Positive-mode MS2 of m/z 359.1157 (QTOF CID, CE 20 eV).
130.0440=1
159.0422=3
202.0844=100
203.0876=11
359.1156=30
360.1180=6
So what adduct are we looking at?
[M+H]+
Neutral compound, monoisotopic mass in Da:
358.1075
Formulas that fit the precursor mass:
C15H17F3N4OS (+2.5 ppm), C17H23FO3S2 (+3.2 ppm), C15H14F4N4O2 (+8.8 ppm), C16H23ClN2O3S (-9.4 ppm); 103 CHNOPSFCl formulas within 10 ppm
Formula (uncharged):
C15H17F3N4OS
Identify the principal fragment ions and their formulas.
202.0844 C10H11F3N+
What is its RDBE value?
8
functional_groups:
amide; tertiary amine; benzene ring; trifluoromethyl
Q: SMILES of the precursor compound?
CCc1nnc(NC(=O)CN(C)Cc2ccc(C(F)(F)F)cc2)s1
